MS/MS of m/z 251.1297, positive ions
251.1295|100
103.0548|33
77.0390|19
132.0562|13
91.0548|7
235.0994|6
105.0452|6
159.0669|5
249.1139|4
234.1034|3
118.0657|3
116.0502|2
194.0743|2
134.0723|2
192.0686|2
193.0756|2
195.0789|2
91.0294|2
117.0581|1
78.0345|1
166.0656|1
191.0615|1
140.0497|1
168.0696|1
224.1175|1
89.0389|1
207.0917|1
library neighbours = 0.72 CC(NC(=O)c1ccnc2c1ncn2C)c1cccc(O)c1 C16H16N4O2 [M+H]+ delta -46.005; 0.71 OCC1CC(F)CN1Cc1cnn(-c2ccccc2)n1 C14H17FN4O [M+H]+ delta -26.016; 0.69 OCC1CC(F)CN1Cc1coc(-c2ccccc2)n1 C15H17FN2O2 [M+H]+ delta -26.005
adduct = [M+H-CH3OH]+
candidate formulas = C16H18N4O (+2.0 ppm), C15H23ClN2O (-4.4 ppm), C11H24FN2O3P (-7.9 ppm); 19 CHNOPSFCl formulas within 10 ppm
formula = C16H18N4O
groups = methoxy, nitrile, benzene ring
smiles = COCc1ccccc1CNc1nnc(C)c(C)c1C#N
instrument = Bruker timsTOF Pro 2
collision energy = 20/40/60 eV combined
ccs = 156.6
